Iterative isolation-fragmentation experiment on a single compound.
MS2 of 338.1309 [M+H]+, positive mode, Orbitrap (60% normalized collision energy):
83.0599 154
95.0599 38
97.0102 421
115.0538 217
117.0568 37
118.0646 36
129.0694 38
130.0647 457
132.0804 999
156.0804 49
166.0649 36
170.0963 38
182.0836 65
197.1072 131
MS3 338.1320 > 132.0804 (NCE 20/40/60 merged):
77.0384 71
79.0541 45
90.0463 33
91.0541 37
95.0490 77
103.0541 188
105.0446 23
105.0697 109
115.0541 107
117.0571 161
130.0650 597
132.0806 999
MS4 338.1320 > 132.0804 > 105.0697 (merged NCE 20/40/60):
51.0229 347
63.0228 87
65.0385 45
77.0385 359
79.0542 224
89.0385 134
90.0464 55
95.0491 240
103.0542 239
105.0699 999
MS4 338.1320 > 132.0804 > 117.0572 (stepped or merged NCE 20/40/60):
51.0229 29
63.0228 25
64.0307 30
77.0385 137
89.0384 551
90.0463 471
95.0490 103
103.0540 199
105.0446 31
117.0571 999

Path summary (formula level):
C19H20N3OS+ -(C10H10N2OS)-> C9H10N+ -(CHN)-> C8H9+
C19H20N3OS+ -(C10H10N2OS)-> C9H10N+ -(CH3)-> C8H7N+
formula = C19H19N3OS
smiles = Cn1cc(C2CN(C(=O)Cc3cccs3)Cc3ccccc32)cn1
